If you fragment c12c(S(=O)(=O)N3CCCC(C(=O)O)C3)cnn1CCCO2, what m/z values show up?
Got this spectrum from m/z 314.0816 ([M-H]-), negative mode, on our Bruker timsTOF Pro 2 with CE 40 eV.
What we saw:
{63.9628, 20};
{64.9700, 23};
{67.0301, 28};
{93.0462, 999};
{95.0251, 38};
{123.0568, 383};
{189.0340, 94};
{201.0197, 21};
{270.0920, 283}
